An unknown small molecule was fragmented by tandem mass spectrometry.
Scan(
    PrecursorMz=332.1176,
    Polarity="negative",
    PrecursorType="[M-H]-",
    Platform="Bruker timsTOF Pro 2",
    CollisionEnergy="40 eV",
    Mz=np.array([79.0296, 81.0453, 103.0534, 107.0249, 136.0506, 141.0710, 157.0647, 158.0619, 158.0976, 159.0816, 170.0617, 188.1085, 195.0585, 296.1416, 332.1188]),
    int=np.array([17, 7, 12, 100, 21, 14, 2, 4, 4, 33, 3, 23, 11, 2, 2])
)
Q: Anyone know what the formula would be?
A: C17H20ClN3O2
Q: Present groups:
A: amide, benzene ring, imidazole, aryl chloride
Q: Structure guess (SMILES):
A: O=C(Cc1ncc[nH]1)NCC1(c2ccccc2Cl)CCOCC1
